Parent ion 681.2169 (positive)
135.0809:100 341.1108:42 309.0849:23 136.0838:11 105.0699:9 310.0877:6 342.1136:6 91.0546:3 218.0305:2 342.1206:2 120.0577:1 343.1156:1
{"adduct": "[2M+H]+", "formula": "C16H15F3N2O3", "fragments": "341.1108 C16H16F3N2O3+, 309.0849 C15H12F3N2O2+, 135.0809 C9H11O+, 105.0699 C8H9+, 91.0546 C7H7+", "groups": "amide; methoxy; benzene ring; pyridine; trifluoromethyl", "smiles": "COCc1ccc(CNC(=O)c2ccc(C(F)(F)F)c(=O)[nH]2)cc1", "instrument": "Bruker timsTOF Pro 2", "collision_energy": "20/40/60 eV combined", "ccs": "228.8"}
